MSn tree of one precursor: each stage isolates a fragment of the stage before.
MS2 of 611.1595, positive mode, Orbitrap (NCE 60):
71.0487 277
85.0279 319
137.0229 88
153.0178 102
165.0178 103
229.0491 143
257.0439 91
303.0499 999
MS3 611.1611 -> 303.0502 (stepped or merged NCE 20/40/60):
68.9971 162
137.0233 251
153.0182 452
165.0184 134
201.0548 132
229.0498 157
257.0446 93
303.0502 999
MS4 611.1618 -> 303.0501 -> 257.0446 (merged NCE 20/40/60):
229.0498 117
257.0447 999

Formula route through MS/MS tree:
C27H31O16+ -(C12H20O9)-> C15H11O7+ -(CH2O2)-> C14H9O5+
adduct	[M+H]+
formula	C27H30O16
np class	Shikimates and Phenylpropanoids; Flavonoids; Flavonols
name	RUTIN
smiles	CC1OC(OCC2OC(Oc3c(-c4ccc(O)c(O)c4)oc4cc(O)cc(O)c4c3=O)C(O)C(O)C2O)C(O)C(O)C1O
